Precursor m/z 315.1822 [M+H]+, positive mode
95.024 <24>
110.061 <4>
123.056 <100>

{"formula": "C17H22N4O2", "fragments": "123.056 C6H7N2O+; 110.061 C6H8NO+; 95.024 C4H3N2O+", "rdbe": "9", "smiles": "c1cc(C)nc(OC2CCN(C(=O)c3cnn(CC)c3)CC2)c1", "name": "2-{[1-(1-ethyl-1H-pyrazole-4-carbonyl)piperidin-4-yl]oxy}-6-methylpyridine", "instrument": "Bruker timsTOF Pro 2", "collision_energy": "40 eV", "ccs": "173.8"}
